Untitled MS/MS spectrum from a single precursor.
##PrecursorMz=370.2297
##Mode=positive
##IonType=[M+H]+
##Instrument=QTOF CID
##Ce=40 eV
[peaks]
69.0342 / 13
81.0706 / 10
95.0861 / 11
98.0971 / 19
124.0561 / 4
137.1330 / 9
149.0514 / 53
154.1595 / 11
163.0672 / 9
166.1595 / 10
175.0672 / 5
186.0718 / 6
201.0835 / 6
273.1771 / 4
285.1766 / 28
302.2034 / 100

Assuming [M+H]+, subtracting the adduct gives 370.2297 - 1.0073 = 369.2224 Da for the neutral.
Searched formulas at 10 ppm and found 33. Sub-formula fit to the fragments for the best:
C22H28FN3O +2.1 ppm, 90%
C15H36N3O3PS +2.5 ppm, 68%
C12H26F3N9O +3.2 ppm, 68%
C15H25F2N9 +6.3 ppm, 88%
C17H31N5O2S +7.0 ppm, 68%
NOTE: C22H28FN3O and C15H25F2N9 tie on coverage -> reporting C22H28FN3O (+2.1 ppm, RDBE 10)
Assigned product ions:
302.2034 C18H25FN3+, loss of C4H4O
285.1766 C18H22FN2+, loss of C4H7NO
166.1595 C11H20N+, loss of C11H9FN2O
154.1595 C10H20N+, loss of C12H9FN2O
149.0514 C8H6FN2+, loss of C14H23NO
98.0971 C6H12N+, loss of C16H17FN2O
95.0861 C7H11+, loss of C15H18FN3O
81.0706 C6H9+, loss of C16H20FN3O
69.0342 C4H5O+, loss of C18H24FN3
So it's N#Cc1c(F)cccc1N1CCC(C2CCCCCN2C(=O)C2CC2)CC1, which fits C22H28FN3O.
